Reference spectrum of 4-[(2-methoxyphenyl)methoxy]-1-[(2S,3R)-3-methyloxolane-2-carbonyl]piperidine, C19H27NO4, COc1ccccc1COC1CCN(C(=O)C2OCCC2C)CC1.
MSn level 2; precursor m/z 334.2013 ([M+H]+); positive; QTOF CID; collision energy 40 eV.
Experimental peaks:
    85.066;42
    91.055;1000
    93.070;166
    121.066;933
